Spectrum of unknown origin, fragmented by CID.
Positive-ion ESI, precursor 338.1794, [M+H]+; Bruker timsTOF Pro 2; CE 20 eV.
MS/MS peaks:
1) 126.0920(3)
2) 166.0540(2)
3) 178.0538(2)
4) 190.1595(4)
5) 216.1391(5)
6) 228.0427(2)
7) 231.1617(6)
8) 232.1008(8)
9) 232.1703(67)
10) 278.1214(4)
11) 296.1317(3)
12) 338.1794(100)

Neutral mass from [M+H]+: 338.1794 - 1.0073 = 337.1721 Da.
Within 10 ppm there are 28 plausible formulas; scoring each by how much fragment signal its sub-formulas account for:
C18H25ClFN3 +0.1 ppm, 91%
C16H21F2N5O +2.1 ppm, 95%
C18H27NO3S +2.8 ppm, 98%
C19H20FN5 +5.5 ppm, 95%
Explained-intensity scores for C18H27NO3S and C19H20FN5 are indistinguishable; the molecular formula is C18H27NO3S (+2.8 ppm, RDBE 6).
Assign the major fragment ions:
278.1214 C15H20NO2S+, loss of C3H8O
232.1703 C15H22NO+, loss of C3H6O2S
232.1008 C10H18NO3S+, loss of C8H10
231.1617 C15H21NO+, loss of C3H7O2S
216.1391 C14H18NO+, loss of C4H10O2S
Annotated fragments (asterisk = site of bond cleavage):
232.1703 *CC(=O)N1CCC(c2cc(C)ccc2C)CC1
232.1008 *C1CCN(C(=O)CS(=O)(=O)C(C)C)CC1
231.1617 *CC(=O)N1CCC(c2cc(C)ccc2C)CC1
216.1391 *C(=O)N1CCC(c2cc(C)ccc2C)CC1
Our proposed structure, Cc1ccc(C)c(C2CCN(C(=O)CS(=O)(=O)C(C)C)CC2)c1, matches the formula C18H27NO3S.
